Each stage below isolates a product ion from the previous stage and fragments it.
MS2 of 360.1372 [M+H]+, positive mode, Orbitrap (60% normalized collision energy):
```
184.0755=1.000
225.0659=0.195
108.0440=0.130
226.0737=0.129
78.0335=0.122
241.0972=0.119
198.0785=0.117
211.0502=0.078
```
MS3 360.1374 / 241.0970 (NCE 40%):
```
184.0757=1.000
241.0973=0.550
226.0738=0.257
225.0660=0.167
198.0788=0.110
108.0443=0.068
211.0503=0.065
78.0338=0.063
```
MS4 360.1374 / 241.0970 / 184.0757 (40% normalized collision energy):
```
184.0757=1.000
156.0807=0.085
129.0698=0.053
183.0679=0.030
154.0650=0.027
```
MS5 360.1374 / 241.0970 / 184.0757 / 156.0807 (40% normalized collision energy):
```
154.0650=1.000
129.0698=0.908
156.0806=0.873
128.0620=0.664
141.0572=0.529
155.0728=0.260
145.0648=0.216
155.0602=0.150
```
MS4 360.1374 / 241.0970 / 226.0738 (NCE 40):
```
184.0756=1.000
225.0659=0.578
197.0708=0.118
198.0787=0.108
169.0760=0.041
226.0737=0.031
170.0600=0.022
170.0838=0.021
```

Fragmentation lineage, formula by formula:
C18H22N3O3S+, minus C4H9NOS gives C14H13N2O2+, minus C2H3NO gives C12H10NO+, minus CO gives C11H10N+
C18H22N3O3S+, minus C4H9NOS gives C14H13N2O2+, minus CH3 gives C13H10N2O2+
Top-ranked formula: C18H21N3O3S. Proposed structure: COc1cccnc1C(=O)Nc1cccc(CN=S2(=O)CCCC2)c1.
